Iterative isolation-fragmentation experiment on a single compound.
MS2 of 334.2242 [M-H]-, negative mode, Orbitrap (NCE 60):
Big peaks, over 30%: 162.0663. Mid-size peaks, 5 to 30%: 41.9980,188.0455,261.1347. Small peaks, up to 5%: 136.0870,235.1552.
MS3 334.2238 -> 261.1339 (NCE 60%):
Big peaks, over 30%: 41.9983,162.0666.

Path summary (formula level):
C17H28N5O2- -(C4H11N)-> C13H17N4O2-
FORMULA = C17H29N5O2
SMILES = CCN(CC)C(=O)Nc1cc(NC(=O)N(CC)CC)c(C)nc1C
